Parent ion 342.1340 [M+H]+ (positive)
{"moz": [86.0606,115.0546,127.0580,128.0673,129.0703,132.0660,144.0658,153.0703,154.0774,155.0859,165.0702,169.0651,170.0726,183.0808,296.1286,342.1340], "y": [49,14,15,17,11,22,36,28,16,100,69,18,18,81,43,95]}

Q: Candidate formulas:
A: C19H19NO5 (+1.2 ppm), C13H20N5O4P (+4.2 ppm), C17H24FNOS2 (-4.7 ppm); 61 CHNOPSFCl formulas within 10 ppm
Q: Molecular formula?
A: C19H19NO5
Q: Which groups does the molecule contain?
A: carboxylic acid; amide; benzene ring; morpholine
Q: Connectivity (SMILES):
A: O=C(O)C1CN(C(=O)COc2ccccc2-c2ccccc2)CCO1
Q: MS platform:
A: Bruker timsTOF Pro 2
Q: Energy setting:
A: 20/40/60 eV combined
Q: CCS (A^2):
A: 177.7
